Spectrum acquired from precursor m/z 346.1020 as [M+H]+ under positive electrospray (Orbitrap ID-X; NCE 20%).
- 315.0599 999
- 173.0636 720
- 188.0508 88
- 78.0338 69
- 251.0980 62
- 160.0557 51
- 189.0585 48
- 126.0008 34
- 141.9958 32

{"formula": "C17H16FN3O2S", "fragments": "315.0599 C16H12FN2O2S+; 160.0557 C10H7FN+; 78.0338 C5H4N+", "neutral_losses": "CH5N (methylamine) to 315.0599", "class": "Organoheterocyclic compounds > Pyrroles > Substituted pyrroles", "groups": "secondary amine, benzene ring, pyridine, aryl fluoride", "name": "Vonoprazan", "smiles": "O=S(=O)(c1cccnc1)n1cc(CNC)cc1-c1ccccc1F"}
